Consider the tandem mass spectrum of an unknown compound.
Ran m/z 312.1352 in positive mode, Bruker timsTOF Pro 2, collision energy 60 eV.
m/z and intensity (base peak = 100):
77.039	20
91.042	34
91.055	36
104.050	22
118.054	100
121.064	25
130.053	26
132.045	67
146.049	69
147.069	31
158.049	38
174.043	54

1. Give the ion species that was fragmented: [M+H]+
2. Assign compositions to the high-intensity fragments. 174.043 C9H6N2O2+, 158.049 C9H6N2O+, 146.049 C8H6N2O+, 130.053 C8H6N2+, 121.064 C8H9O+, 104.050 C7H6N+, 91.055 C7H7+, 91.042 C6H5N+
3. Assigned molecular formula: C17H17N3O3
4. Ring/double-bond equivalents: 11
5. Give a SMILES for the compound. COc1cccc(Cc2noc(-c3noc4c3CCCC4)n2)c1
